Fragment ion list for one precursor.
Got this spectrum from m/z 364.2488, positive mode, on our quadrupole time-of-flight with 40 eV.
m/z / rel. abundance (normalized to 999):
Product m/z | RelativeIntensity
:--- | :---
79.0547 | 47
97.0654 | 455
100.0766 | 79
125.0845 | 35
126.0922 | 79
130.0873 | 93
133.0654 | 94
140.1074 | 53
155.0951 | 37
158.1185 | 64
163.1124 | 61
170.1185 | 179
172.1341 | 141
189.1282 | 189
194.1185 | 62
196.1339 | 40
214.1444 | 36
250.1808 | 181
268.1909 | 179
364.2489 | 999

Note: [M+H]+ assumed; M = 364.2488 - 1.0073 = 363.2415 Da.
Candidates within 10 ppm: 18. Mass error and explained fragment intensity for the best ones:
C14H33N7O2S -0.3 ppm, 81%
C21H33NO4 +1.6 ppm, 100%
C15H34N5O3P +4.4 ppm, 72%
C14H30FN7O3 +5.8 ppm, 81%
C17H29N7O2 +8.9 ppm, 100%
Tie-break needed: C21H33NO4 = C17H29N7O2 on fragment coverage. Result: C21H33NO4 (+1.6 ppm, RDBE 6).
Fragment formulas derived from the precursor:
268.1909 C15H26NO3+, loss of C6H8O
250.1808 C15H24NO2+, loss of C6H10O2
189.1282 C13H17O+, loss of C8H17NO3
170.1185 C9H16NO2+, loss of C12H18O2
97.0654 C6H9O+, loss of C15H25NO3
Q: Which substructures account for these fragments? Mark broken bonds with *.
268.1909 *OCCN(*)CC(O)COc1ccc(C(C)(C)C)cc1
189.1282 *CC(*)COc1ccc(C(C)(C)C)cc1
170.1185 *CN1CCOC2(CCOCC2)C1
97.0654 *CC1(*)CCOCC1
Note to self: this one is CC(C)(C)c1ccc(OCC(O)CN2CCOC3(CCOCC3)C2)cc1, C21H33NO4.
